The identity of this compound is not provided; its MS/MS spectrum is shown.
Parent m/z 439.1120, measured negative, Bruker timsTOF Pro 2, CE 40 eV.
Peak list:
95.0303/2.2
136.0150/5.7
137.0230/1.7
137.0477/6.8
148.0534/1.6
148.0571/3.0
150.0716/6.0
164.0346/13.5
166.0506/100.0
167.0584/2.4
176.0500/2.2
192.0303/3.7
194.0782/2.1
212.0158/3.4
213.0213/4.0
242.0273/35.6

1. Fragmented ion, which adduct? [M+HCOO]-
2. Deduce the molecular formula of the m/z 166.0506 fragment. C8H8NO3-
3. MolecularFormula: C19H17F3N2O4
4. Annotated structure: c1(F)cccc(C2CC2NC(=O)NCc2cc3c(cc2OC(F)F)OCO3)c1
5. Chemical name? 1-{[6-(difluoromethoxy)-1,3-dioxaindan-5-yl]methyl}-3-[(1R,2S)-2-(3-fluorophenyl)cyclopropyl]urea
